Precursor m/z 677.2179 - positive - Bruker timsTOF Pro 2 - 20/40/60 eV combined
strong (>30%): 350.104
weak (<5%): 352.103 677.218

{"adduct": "[2M+Na]+", "neutral_mass": "327.1140", "formula": "C15H21NO5S", "fragments": "350.104 C15H21NNaO5S+"}
